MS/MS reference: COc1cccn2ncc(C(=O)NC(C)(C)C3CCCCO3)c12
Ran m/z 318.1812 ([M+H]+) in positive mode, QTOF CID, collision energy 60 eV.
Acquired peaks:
strong (>30%): 160.027 132.032 175.051
medium (5-30%): 104.037 77.027
weak (<5%): 92.050 120.045
Collision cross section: 173.6
